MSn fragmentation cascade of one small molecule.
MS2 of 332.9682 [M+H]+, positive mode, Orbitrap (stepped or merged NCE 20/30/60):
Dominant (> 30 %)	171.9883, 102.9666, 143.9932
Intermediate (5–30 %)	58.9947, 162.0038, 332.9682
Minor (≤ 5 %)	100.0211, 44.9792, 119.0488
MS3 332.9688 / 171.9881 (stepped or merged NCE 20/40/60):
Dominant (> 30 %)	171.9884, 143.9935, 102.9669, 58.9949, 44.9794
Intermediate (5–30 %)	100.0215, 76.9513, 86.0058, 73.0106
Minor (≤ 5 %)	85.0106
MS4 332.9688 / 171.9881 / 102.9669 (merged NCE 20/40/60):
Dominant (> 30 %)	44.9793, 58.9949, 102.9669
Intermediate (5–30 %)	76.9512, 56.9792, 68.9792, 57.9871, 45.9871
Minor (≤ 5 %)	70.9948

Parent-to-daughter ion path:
C12H11Cl2N2OS2+, minus C6H5Cl2N gives C6H6NOS2+
Formula: C12H10Cl2N2OS2
Smiles: Cc1csc(SCC(=O)Nc2c(Cl)cccc2Cl)n1
Name: N-(2,6-dichlorophenyl)-2-[(4-methyl-1,3-thiazol-2-yl)sulfanyl]acetamide
